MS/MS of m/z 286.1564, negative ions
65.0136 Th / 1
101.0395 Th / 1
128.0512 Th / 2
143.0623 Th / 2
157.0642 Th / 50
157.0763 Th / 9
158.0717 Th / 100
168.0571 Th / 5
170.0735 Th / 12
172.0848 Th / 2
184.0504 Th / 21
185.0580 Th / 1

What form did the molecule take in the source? [M-H]-
Formula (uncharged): C16H21N3O2
Elucidated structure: CC(C)CC(=O)Nc1cc(-c2ccccc2)nn1CCO
Which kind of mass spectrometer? Bruker timsTOF Pro 2
Collision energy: 60 eV
CCS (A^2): 175.0
